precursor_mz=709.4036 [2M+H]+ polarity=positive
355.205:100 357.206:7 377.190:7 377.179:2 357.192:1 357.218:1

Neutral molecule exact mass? 354.1977
What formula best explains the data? C18H30N2O3S
Main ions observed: 355.205 C18H31N2O3S+
Instrument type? Bruker timsTOF Pro 2
Collision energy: 20 eV
CCS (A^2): 266.2
